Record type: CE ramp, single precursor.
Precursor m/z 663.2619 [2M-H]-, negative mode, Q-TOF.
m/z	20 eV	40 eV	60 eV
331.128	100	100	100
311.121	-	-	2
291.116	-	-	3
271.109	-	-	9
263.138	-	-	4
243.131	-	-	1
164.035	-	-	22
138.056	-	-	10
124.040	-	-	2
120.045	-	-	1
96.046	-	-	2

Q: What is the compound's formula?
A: C15H19F3N2O3
Q: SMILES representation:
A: Cc1cc(O)cc(=O)n1CC(=O)NC(C1CCCC1)C(F)(F)F
